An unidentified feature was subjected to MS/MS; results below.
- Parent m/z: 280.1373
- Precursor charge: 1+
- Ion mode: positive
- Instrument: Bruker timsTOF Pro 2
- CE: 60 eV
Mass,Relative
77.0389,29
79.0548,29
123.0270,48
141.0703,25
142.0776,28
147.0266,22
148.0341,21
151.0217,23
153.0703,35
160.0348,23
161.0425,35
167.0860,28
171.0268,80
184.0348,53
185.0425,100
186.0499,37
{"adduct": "[M+H]+", "formula": "C15H21NO2S", "smiles": "Cc1ccc(SC2CCCC2)c(C(=O)NCCO)c1"}
